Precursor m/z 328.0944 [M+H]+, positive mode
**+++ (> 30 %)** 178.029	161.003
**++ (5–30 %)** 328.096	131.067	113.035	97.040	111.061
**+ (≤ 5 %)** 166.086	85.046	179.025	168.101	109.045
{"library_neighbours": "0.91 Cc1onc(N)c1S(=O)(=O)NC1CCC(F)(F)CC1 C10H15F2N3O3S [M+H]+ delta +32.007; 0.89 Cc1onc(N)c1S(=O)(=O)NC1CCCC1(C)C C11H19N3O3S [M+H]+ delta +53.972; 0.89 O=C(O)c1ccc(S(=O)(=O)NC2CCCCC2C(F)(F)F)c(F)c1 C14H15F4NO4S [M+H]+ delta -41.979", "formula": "C11H16F3N3O3S", "precursor_ion": "C11H17F3N3O3S+", "fragments": "131.067 C7H9F2+; 97.040 C4H5N2O+", "smiles": "Cc1onc(N)c1S(=O)(=O)NC1CCC(C(F)(F)F)CC1", "instrument": "Bruker timsTOF Pro 2", "collision_energy": "40 eV", "ccs": "170.4"}
